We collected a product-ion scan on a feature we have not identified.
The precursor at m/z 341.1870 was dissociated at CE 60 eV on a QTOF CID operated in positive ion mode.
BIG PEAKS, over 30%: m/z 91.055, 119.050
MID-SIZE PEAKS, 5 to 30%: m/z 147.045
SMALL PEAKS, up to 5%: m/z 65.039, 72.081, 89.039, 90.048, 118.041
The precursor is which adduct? [M+H]+
Which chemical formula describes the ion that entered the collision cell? C20H25N2O3+
Diagnostic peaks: 91.055 = benzyl/tropylium
MolecularFormula: C20H24N2O3
Rings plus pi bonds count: 10
Top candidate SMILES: Cc1ccc(C(CNC(=O)c2ccc3c(c2)COC3)N2CCCC2)o1
